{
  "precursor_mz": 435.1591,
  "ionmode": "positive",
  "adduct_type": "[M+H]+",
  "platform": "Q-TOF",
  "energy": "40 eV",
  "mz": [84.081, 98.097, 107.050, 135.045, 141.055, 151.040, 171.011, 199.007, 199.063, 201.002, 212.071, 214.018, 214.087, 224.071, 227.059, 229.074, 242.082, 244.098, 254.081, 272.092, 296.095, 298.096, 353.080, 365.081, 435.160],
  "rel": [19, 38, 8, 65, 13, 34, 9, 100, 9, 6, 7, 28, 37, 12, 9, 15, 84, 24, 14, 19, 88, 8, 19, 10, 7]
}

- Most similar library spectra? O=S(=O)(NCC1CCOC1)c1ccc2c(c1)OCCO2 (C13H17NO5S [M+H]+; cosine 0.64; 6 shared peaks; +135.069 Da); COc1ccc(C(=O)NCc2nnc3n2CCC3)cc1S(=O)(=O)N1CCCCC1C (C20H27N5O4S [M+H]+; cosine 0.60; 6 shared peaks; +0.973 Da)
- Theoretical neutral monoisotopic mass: 434.1512
- Assigned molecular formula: C21H26N2O6S
- Fragment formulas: 296.095 C14H18NO4S+; 242.082 C14H12NO3+; 199.007 C8H7O4S+; 135.045 C8H7O2+; 98.097 C6H12N+
- Which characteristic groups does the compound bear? amide; phenol; methoxy; sulfonamide; benzene ring; piperidine
- Compound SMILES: COc1cc(O)cc(NC(=O)c2ccc(OC)c(S(=O)(=O)N3CCCCC3C)c2)c1
